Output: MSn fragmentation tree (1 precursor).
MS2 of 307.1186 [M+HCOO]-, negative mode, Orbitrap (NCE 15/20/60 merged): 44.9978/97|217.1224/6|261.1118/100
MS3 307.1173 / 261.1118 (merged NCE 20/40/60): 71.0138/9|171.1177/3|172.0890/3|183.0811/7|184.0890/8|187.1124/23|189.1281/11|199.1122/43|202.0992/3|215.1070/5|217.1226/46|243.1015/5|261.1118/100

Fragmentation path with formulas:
C16H19O6-, minus CH2O2 gives C15H17O4-
Formula: C15H18O4
Np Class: Terpenoids / Sesquiterpenoids / Eudesmane sesquiterpenoids
Smiles: C=C1C(=O)OC2CC3(C)C(O)C(=O)C=C(C)C3CC12
Name: 8-hydroxy-5,8a-dimethyl-3-methylidene-3a,4,4a,8,9,9a-hexahydrobenzo[f][1]benzofuran-2,7-dione
Reported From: Helianthus grosseserratus
